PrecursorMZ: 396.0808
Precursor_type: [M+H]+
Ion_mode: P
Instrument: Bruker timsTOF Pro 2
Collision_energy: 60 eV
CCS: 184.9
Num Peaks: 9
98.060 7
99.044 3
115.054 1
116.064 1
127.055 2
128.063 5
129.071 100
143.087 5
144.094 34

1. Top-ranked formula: C18H22BrNO4
2. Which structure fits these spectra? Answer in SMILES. O=C(O)C1(C(=O)NC2CCCCc3cc(Br)ccc32)CCOCC1
